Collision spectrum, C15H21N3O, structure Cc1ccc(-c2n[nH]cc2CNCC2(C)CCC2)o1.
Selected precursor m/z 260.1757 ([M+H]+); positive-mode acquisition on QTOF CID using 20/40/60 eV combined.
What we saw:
low [<5%]: 134.061, 132.069, 132.045, 119.061, 89.039, 79.055 | mid [5-30%]: 133.077, 118.054, 116.050, 106.066, 77.039 | high [>30%]: 161.072
